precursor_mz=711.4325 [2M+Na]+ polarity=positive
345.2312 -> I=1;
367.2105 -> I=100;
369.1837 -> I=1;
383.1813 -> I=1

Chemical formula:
C19H28N4O2
Instrument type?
Bruker timsTOF Pro 2
Collision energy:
20 eV
Collision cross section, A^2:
256.5
